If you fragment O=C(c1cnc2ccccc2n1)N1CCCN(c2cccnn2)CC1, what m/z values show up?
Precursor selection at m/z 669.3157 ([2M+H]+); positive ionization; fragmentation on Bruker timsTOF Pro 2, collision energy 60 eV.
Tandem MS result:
M/Z:
335.1616; 136.0889; 214.0991; 108.0584; 186.0650; 129.0471; 134.0694; 200.0853; 187.0616; 307.1551
RA:
100; 17; 15; 4; 4; 4; 4; 3; 2; 2
CCS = 244.7
